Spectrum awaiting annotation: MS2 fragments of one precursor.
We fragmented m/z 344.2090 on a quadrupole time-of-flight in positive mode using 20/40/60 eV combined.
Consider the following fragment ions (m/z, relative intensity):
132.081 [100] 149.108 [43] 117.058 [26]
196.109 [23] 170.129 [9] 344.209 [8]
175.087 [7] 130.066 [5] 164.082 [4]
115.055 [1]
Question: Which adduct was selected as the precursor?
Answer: [M+H]+
Question: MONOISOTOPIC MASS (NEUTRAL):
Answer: 343.2008
Question: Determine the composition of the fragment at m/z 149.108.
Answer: C9H13N2+
Question: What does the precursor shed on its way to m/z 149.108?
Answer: C9H13N3O2
Question: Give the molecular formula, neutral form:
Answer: C18H25N5O2
Question: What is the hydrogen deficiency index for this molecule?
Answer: 9
Question: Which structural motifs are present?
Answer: methoxy; urea; pyridine; pyrazole
Question: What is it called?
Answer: 3-[1-(2-methoxyethyl)-3,5-dimethyl-1H-pyrazol-4-yl]-1-[(8S)-5,6,7,8-tetrahydroquinolin-8-yl]urea
Question: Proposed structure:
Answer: COCCn1nc(C)c(NC(=O)NC2CCCc3cccnc32)c1C
